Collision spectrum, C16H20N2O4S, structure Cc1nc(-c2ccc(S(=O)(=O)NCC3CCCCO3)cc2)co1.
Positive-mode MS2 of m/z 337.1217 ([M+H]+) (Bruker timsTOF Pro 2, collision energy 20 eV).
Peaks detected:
30-100%: [337.1218 [C16H21N2O4S+] 239.0491 [C10H11N2O3S+] 222.0227 [C10H8NO3S+] 98.0967 [C6H12N+] 81.0701 [C6H9+]]
5-30%: [319.1108 [C16H19N2O3S+] 308.0960 [C15H18NO4S+] 251.0491 [C11H11N2O3S+] 241.0452 [C13H9N2OS+] 240.0329 235.0542 [C11H11N2O2S+] 224.0216 206.0278 [C10H8NO2S+] 186.0672 174.0566 160.0763 [C10H10NO+] 158.0610 [C10H8NO+] 99.0808 [C6H11O+]]
0-5%: [114.0916 [C6H12NO+] 79.0538 [C6H7+]]
Ion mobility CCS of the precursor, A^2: 192.2
